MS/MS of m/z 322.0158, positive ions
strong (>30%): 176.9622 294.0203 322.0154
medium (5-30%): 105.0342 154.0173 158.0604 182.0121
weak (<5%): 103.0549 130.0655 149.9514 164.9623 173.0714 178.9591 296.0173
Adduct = [M+H]+
Candidate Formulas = C8H9FN5O4PS (-3.6 ppm), C14H9Cl2N3O2 (+4.2 ppm), C10H4F5N5S (-7.0 ppm), C8H7F4NO8 (-7.0 ppm), C11H13FNO3PS2 (+8.3 ppm); 79 CHNOPSFCl formulas within 10 ppm
Formula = C14H9Cl2N3O2
Precursor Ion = C14H10Cl2N3O2+
Neutral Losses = CO (carbon monoxide) to 294.0203
Smiles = O=c1c(Cl)c(Cl)cnn1Cc1cc(-c2ccccc2)on1
Instrument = Bruker timsTOF Pro 2
Collision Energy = 20 eV
